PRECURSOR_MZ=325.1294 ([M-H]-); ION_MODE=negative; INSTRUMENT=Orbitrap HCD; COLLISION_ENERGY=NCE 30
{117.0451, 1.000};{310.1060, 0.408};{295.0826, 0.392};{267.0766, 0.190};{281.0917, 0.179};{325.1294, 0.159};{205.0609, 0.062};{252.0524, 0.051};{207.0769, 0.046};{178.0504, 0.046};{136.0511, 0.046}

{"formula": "C17H18N4O3", "smiles": "n1nc(-c2cc(OC)c(OC)c(OC)c2)c(N)n1-c1ccccc1"}
